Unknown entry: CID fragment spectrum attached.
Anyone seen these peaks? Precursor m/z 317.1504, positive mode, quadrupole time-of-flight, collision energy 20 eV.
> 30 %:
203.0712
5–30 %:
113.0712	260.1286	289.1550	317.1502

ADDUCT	[M+H]+
FORMULA	C17H20N2O4
SMILES	CC1CN(C(=O)c2oc3c(OC)cc(C)cc3c2C)CC(=O)N1
